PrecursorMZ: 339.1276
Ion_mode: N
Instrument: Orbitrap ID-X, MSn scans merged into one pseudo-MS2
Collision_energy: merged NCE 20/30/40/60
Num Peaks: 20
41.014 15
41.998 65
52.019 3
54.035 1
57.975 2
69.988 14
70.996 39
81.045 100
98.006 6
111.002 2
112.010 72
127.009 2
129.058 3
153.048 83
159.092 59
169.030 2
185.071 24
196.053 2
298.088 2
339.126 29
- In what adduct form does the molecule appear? [M-H]-
- Calculate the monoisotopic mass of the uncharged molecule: 340.1358
- Neutral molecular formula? C18H20N4OS
- Likely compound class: Organoheterocyclic compounds > Indoles and derivatives > Indoles
- What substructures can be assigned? amide, benzene ring, indole, thiazole
- What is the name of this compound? 2-(cyclopropylamino)-N-[2-(1H-indol-3-yl)ethyl]-4-methyl-1,3-thiazole-5-carboxamide
- Which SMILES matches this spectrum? Cc1nc(NC2CC2)sc1C(=O)NCCc1c[nH]c2ccccc12
